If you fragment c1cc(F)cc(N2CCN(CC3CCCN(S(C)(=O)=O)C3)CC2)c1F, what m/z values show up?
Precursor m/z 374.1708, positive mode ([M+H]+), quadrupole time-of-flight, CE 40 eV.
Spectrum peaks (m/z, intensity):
82.066, 3; 96.082, 5; 97.089, 3; 98.097, 9; 108.012, 2; 122.028, 35; 156.063, 16; 168.063, 6; 176.075, 27; 196.082, 5; 199.105, 4; 211.105, 30; 213.120, 2; 219.117, 12; 296.194, 3; 374.172, 100
CCS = 184.2
